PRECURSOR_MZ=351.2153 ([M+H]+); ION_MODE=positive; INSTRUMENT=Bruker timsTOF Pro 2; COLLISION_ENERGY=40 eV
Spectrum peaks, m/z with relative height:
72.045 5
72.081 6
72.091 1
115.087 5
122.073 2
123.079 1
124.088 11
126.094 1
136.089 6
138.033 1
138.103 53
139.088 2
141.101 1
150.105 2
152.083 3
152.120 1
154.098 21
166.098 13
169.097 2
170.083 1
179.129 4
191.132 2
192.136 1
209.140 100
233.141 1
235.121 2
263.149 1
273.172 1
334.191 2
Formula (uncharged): C16H26N6O3. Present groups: amide; aniline nitrogen; urea; morpholine; pyrimidine. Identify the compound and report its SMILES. CCCC(NC(N)=O)C(=O)N1CCOC(c2ccnc(N(C)C)n2)C1.
